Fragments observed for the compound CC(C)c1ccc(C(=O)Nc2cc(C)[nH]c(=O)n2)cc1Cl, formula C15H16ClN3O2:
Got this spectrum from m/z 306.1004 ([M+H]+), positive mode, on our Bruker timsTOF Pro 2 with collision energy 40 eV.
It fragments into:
m/z,rel. int.
91.0546,3.8
115.0546,10.3
117.0704,11.8
125.0157,31.2
138.0235,3.2
153.0473,11.5
166.0186,7.9
181.0421,100.0
